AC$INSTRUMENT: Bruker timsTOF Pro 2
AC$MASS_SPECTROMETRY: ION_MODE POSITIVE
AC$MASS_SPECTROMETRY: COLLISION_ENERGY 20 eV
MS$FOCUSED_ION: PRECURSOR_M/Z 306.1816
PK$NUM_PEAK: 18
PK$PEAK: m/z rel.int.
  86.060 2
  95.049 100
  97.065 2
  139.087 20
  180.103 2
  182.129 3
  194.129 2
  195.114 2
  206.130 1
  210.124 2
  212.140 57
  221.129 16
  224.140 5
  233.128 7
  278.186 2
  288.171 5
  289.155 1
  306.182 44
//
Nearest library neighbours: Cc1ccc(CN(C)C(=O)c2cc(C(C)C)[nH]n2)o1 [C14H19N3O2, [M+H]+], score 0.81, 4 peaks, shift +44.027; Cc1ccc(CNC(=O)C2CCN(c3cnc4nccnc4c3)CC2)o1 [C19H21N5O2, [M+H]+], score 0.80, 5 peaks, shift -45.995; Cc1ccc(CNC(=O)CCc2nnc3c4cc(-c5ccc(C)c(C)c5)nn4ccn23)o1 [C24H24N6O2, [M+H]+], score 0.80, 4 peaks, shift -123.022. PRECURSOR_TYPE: [M+H]+. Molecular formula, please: C16H23N3O3. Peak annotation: 288.171 C16H22N3O2+; 224.140 C11H18N3O2+; 212.140 C10H18N3O2+; 182.129 C9H16N3O+; 139.087 C7H11N2O+; 95.049 C6H7O+. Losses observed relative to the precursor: H2O (water) to 288.171. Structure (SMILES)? o1ccc(CNC2CCOC2c2cnn(CCOC)c2)c1C.
